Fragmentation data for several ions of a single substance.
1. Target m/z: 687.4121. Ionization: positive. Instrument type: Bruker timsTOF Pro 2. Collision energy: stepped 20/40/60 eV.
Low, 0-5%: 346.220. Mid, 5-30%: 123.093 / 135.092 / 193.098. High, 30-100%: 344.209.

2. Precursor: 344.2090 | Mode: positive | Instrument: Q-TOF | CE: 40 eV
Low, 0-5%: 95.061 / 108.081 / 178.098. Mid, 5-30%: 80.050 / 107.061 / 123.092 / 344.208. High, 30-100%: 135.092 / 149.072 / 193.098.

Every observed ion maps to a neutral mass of 343.2024 from 687.4121 as [2M+H]+, 343.2017 from 344.2090 as [M+H]+.
- So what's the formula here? C18H25N5O2
- Peak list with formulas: from the [2M+H]+ precursor, 344.209 C18H26N5O2+; 193.098 C10H13N2O2+; 135.092 C8H11N2+; 123.093 C7H11N2+
- Canonical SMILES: CCn1cnc2c1CCN(C(=O)c1nn(C)c3c1CC(C)OC3C)C2
